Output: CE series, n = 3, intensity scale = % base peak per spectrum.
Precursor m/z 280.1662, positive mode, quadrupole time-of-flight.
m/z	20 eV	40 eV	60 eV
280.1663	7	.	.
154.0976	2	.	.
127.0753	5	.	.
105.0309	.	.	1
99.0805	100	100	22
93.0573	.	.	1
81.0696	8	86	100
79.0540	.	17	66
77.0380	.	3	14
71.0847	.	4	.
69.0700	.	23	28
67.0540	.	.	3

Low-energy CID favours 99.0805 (C6H11O+), whereas high-energy CID favours 81.0696 (C6H9+).
ADDUCT	[M+H]+
FRAGMENTS	99.0805 C6H11O+; 81.0696 C6H9+; 79.0540 C6H7+; 77.0380 C6H5+; 69.0700 C5H9+
FORMULA	C14H21N3O3
SMILES	CN(Cc1noc(C2CC2)n1)C(=O)C1(C)CCOCC1
